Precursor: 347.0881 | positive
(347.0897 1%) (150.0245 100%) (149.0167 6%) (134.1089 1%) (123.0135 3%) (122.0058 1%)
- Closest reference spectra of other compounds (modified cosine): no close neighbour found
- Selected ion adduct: [M+H]+
- Formula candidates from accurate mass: C17H18N2O2S2 (-0.4 ppm), C25H14S (-2.3 ppm), C11H15ClF4N4O2 (-3.3 ppm), C10H21ClFN4O2PS (+3.7 ppm); 54 CHNOPSFCl formulas within 5 ppm
- Composition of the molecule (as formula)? C17H18N2O2S2
- Calculated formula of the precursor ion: C17H19N2O2S2+
- SMILES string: Cc1c(C)cc(C)c(C)c1S(=O)(=O)Nc1ccc2ncsc2c1
- Which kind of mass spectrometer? Orbitrap ID-X
- Energy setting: NCE 45%
